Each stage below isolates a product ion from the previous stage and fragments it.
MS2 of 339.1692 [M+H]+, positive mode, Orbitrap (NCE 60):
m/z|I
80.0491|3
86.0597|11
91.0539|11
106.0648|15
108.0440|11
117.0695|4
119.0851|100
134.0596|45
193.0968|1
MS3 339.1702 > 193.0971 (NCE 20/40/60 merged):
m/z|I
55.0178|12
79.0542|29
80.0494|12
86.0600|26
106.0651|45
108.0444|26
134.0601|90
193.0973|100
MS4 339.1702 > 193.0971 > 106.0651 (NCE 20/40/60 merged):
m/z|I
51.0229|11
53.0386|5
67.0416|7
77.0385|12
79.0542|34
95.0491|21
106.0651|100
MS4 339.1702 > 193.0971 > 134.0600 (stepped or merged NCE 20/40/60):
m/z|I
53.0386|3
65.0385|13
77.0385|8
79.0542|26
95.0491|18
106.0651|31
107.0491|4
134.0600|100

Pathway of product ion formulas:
C20H23N2O3+ -(C10H10O)-> C10H13N2O2+ -(C3H5NO2)-> C7H8N+
C20H23N2O3+ -(C10H10O)-> C10H13N2O2+ -(C2H5NO)-> C8H8NO+
{"formula": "C20H22N2O3", "smiles": "CNC(=O)C1CN(C(=O)Cc2cc(C)ccc2C)c2ccccc2O1"}
